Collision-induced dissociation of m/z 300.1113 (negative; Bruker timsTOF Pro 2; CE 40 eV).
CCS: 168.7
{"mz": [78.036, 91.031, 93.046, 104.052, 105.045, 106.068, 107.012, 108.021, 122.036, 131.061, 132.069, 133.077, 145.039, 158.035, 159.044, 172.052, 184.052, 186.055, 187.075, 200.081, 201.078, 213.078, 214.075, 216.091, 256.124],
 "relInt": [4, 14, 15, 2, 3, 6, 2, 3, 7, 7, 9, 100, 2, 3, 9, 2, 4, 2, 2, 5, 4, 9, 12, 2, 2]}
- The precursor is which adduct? [M-H]-
- Write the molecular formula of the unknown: C14H15N5O3
- Translate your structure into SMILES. c1(NC(=O)c2ccc(NC3CC3)nc2)cnn(CC(=O)O)c1
